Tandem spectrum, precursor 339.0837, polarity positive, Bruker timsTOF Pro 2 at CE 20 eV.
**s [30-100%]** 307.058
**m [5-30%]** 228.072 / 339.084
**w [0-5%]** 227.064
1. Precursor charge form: [M+H]+
2. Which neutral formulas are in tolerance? C11H15FN2O9 (+0.8 ppm), C15H18N2O3S2 (+1.6 ppm), C13H23O4PS2 (-3.3 ppm), C16H19O4PS (+6.7 ppm); 109 CHNOPSFCl formulas within 10 ppm
3. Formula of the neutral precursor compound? C15H18N2O3S2
4. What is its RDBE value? 8
5. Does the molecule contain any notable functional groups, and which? methoxy; aniline nitrogen; sulfonamide; benzene ring; thiazole
6. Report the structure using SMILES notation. COC(C)c1nc(-c2ccc3c(c2)CCN3S(C)(=O)=O)cs1
